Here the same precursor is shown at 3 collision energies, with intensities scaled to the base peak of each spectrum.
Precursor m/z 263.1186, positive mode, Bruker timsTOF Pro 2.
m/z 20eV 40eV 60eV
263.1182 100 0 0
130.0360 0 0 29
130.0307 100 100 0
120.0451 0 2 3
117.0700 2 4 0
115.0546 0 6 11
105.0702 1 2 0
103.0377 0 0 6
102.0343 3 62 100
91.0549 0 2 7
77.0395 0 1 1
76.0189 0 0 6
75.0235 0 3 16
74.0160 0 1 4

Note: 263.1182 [C17H15N2O+] is the top peak at low CE, replaced by 102.0343 [C7H4N+] once the energy is high.
adduct	[M+H]+
fragments	130.0307 C8H4NO+; 115.0546 C9H7+; 102.0343 C7H4N+; 75.0235 C6H3+
formula	C17H14N2O
smiles	c1cccc2c1CN(C(=O)c1ccc(C#N)cc1)CC2
